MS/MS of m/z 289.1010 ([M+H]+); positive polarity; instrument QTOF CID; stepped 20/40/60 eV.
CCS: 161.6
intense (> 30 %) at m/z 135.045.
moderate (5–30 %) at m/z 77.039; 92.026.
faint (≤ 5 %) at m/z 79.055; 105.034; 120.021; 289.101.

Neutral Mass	288.0932
Precursor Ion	C15H17N2O2S+
Formula	C15H16N2O2S
Groups	amide, methoxy, benzene ring, thiazole
Smiles	O(C)c1ccccc1C(=O)N(c1nc(C)cs1)C1CC1
Name	N-cyclopropyl-2-methoxy-N-(4-methyl-1,3-thiazol-2-yl)benzamide
